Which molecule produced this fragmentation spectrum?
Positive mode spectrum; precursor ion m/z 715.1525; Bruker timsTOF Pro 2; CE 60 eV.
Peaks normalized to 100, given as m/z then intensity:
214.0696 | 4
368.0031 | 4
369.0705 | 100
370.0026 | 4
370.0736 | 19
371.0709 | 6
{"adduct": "[2M+Na]+", "neutral_mass": "346.0810", "precursor_ion": "C34H36N4NaO4S4+", "formula": "C17H18N2O2S2", "groups": "amide, thioether, benzene ring, thiophene", "smiles": "c1cc(NC(=O)C2CSCN2C(=O)c2ccsc2)c(C)cc1C"}
